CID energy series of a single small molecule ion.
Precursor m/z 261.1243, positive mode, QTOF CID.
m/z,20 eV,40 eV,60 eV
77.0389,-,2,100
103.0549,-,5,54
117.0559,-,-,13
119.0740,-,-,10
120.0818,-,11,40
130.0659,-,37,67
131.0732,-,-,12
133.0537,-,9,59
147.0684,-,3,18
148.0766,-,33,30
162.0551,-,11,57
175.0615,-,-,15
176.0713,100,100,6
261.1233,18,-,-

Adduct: [M+H-H2O]+
Fragments: 176.0713 C10H10NO2+, 175.0615 C10H9NO2+, 162.0551 C9H8NO2+, 148.0766 C9H10NO+, 147.0684 C9H9NO+, 133.0537 C8H7NO+, 131.0732 C9H9N+, 130.0659 C9H8N+
Formula: C14H18N2O4
Smiles: N(C(=O)CN(Cc1cc(=O)c(O)co1)C1CC1)C1CC1
Name: N-cyclopropyl-2-{cyclopropyl[(5-hydroxy-4-oxo-4H-pyran-2-yl)methyl]amino}acetamide
